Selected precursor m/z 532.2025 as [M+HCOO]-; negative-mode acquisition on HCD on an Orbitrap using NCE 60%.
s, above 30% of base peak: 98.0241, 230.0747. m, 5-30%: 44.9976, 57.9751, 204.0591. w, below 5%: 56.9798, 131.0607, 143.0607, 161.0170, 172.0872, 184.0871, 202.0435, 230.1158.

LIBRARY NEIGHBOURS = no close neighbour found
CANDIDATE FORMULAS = C27H29N5O2S (+0.2 ppm), C22H33NO11 (-2.2 ppm), C23H35Cl2F4NO (+2.3 ppm), C18H30ClN9O5 (-3.2 ppm); 112 CHNOPSFCl formulas within 5 ppm
FORMULA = C27H29N5O2S
SMILES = Cc1ccc2[nH]cc(CCNC(=O)CCC(=O)N3CCSc4c3c(C)nn4-c3ccccc3)c2c1
